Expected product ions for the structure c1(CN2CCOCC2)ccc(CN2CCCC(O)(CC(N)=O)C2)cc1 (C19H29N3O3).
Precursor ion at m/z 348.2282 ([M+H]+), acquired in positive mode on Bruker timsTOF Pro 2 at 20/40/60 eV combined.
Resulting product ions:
348.229 100.0 C19H30N3O3+ / 190.123 47.1 C12H16NO+ / 105.070 16.2 C8H9+ / 91.055 13.6 C7H7+ / 261.161 8.8 C15H21N2O2+ / 144.081 8.4 C10H10N+ / 243.150 7.8 C15H19N2O+ / 330.219 7.7 C19H28N3O2+ / 117.070 7.4 C9H9+ / 98.061 6.8 C5H8NO+ / 132.082 4.1 C9H10N+ / 118.067 3.6 C8H8N+ / 198.128 3.5 C14H16N+ / 146.097 3.4 C10H12N+ / 119.086 3.4 / 202.123 3.0 C13H16NO+
CCS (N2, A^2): 185.4
